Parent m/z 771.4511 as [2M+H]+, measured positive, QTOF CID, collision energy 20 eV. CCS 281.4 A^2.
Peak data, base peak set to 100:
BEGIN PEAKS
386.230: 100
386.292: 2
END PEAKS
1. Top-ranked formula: C19H27N7O2
